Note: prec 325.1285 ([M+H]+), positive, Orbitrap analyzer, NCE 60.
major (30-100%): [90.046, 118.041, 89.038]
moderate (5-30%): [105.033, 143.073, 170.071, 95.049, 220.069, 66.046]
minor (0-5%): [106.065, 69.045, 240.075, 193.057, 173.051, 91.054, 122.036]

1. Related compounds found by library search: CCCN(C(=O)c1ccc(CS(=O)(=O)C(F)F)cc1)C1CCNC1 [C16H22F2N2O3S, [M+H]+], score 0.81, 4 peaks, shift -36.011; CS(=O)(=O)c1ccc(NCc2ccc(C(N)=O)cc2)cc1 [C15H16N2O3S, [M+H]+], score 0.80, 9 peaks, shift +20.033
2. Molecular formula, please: C15H15F3N4O
3. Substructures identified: amide, benzene ring, pyrazole, trifluoromethyl
4. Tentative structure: Nc1cn(Cc2ccc(C(=O)NC3CC3)cc2)nc1C(F)(F)F
